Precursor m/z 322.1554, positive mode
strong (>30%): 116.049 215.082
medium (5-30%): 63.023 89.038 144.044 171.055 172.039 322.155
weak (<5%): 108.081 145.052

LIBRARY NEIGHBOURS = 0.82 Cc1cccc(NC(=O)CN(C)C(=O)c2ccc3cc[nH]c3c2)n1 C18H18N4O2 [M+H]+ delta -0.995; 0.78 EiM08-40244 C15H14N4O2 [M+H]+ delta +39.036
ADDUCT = [M+H]+
CANDIDATE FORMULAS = C12H24F4NO2P (+0.1 ppm), C19H19N3O2 (+1.2 ppm), C14H22F3N3S (-1.6 ppm); 18 CHNOPSFCl formulas within 5 ppm
FORMULA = C19H19N3O2
FRAGMENTS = 215.082 C12H11N2O2+, 172.039 C10H6NO2+, 144.044 C9H6NO+, 116.049 C8H6N+, 89.038 C7H5+
RDBE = 12
GROUPS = amide, aniline nitrogen, benzene ring, pyridine
SMILES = C(CNC(=O)c1cc(=O)[nH]c2ccccc12)N(C)c1ccccc1
INSTRUMENT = Orbitrap ID-X, MSn scans merged into one pseudo-MS2
COLLISION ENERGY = stepped or merged NCE 20/30/40/60
